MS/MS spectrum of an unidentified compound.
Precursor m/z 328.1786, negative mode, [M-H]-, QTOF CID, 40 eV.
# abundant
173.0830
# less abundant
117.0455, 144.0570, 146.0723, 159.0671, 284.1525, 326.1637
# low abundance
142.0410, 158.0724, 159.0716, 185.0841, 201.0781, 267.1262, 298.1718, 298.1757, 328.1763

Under [M-H]-, neutral M equals 328.1786 + 1.0073 = 329.1859 Da.
26 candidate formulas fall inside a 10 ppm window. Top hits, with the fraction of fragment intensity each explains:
C17H23N5O2 +2.1 ppm, 97%
C12H21F2N9 -8.9 ppm, 92%
C15H22F3N5 +9.6 ppm, 90%
Most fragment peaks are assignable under C17H23N5O2, so it is kept (+2.1 ppm, RDBE 9).
My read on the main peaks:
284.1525 C15H18N5O-, loss of C2H4O
173.0830 C9H9N4-, loss of C8H13NO2
159.0671 C8H7N4-, loss of C9H15NO2
146.0723 C8H8N3-, loss of C9H14N2O2
144.0570 C8H6N3-, loss of C9H16N2O2
142.0410 C8H4N3-, loss of C9H18N2O2
Output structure CNC(=O)C1CCN(c2nc(NCCO)c3ccccc3n2)CC1, formula C17H23N5O2.
